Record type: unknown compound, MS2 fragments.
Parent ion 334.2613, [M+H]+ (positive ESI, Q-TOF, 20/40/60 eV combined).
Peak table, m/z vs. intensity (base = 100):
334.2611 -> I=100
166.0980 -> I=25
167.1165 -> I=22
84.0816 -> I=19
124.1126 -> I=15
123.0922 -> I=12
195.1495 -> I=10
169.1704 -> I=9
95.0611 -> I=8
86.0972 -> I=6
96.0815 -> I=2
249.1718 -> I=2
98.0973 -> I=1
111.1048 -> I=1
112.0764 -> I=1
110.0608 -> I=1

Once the [M+H]+ adduct is accounted for, M = 334.2613 - 1.0073 = 333.2540 Da.
Note: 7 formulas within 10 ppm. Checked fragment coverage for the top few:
C15H32FN5O2 +0.1 ppm, 19%
C16H36N3O2P -1.5 ppm, 26%
C17H36ClN3O -2.0 ppm, 7%
C18H31N5O +3.5 ppm, 55%
C15H35N5OS -6.6 ppm, 19%
Given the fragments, C18H31N5O is the most plausible formula (+3.5 ppm; RDBE 6).
Assign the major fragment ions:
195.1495 C11H19N2O+, loss of C7H13N3
169.1704 C10H21N2+, loss of C8H11N3O
167.1165 C9H15N2O+, loss of C9H17N3
166.0980 C8H12N3O+, loss of C10H20N2
124.1126 C8H14N+, loss of C10H18N4O
123.0922 C7H11N2+, loss of C11H21N3O
95.0611 C5H7N2+, loss of C13H25N3O
86.0972 C5H12N+, loss of C13H20N4O
84.0816 C5H10N+, loss of C13H22N4O; tetrahydropyridinium (piperidine type)
Observed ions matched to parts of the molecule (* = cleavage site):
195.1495 *C(=O)N1CCC(N2CCCCC2)CC1
169.1704 *N1CCC(N2CCCCC2)CC1
167.1165 *CC(C)NC(=O)N1CCC(*)CC1
166.0980 *C(=O)NC(C)Cc1cnn(C)c1
Thus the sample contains N-[1-(1-methyl-1H-pyrazol-4-yl)propan-2-yl]-[1,4'-bipiperidine]-1'-carboxamide (C18H31N5O), drawn as CC(Cc1cnn(C)c1)NC(=O)N1CCC(N2CCCCC2)CC1.
